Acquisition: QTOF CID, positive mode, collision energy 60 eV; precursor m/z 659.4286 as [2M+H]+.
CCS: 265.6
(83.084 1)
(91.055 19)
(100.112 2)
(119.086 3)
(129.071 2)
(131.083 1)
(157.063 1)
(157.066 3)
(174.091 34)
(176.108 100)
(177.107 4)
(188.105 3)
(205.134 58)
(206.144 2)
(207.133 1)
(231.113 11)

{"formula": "C19H27N3O2", "diagnostic_ions": "91.055 = benzyl/tropylium", "smiles": "C=CCC(CC)NC(=O)NCC1CC(=O)N(C)C1c1ccccc1"}
